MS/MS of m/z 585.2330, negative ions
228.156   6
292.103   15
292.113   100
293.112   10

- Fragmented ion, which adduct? [2M-H]-
- Composition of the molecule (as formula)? C14H19N3O2S
- Which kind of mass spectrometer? Bruker timsTOF Pro 2
- Energy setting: 40 eV
- CCS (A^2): 236.2
